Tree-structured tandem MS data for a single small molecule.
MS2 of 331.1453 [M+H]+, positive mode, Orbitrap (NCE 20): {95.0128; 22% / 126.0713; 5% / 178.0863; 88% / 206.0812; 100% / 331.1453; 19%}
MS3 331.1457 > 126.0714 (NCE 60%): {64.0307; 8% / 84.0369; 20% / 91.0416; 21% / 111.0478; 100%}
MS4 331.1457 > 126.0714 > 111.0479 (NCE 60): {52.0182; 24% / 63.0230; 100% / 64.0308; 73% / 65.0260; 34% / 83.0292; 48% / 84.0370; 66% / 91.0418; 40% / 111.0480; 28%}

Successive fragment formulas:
C18H20FN2O3+ -(C11H11NO3)-> C7H9FN+ -(CH3)-> C6H6FN+
{"formula": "C18H19FN2O3", "smiles": "CN(C(=O)C1CCN(C(=O)c2ccoc2)CC1)c1ccccc1F"}
